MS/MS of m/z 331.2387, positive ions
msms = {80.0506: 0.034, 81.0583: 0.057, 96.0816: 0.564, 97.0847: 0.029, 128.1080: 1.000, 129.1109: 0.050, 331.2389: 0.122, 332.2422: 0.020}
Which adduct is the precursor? [M+H]+. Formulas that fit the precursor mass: C13H30N8S (0.0 ppm), C20H30N2O2 (+2.1 ppm), C10H28F2N8O2 (+3.3 ppm), C19H35ClO2 (-3.4 ppm); 13 CHNOPSFCl formulas within 10 ppm. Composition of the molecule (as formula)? C20H30N2O2. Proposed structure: COC1CN(C)C(C)(C(=O)N2CCC(Cc3ccccc3)CC2)C1. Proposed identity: 4-benzyl-1-(4-methoxy-1,2-dimethylpyrrolidine-2-carbonyl)piperidine. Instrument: Bruker timsTOF Pro 2. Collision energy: stepped 20/40/60 eV. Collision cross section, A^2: 185.1.
